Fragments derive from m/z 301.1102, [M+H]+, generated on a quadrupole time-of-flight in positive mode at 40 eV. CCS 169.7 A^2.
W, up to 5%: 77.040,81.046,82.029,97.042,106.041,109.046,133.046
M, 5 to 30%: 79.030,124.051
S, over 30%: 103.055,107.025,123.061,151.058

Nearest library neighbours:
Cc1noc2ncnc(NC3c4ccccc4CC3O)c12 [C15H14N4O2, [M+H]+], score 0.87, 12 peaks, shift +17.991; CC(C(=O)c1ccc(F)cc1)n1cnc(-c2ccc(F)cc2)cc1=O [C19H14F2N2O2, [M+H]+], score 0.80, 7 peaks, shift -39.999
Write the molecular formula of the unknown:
C15H13FN4O2
Annotate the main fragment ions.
151.058 C9H8FO+, 133.046 C9H6F+, 123.061 C8H8F+
Can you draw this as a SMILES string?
c12cc(F)ccc1OCCC2Nc1ncnc2onc(C)c12
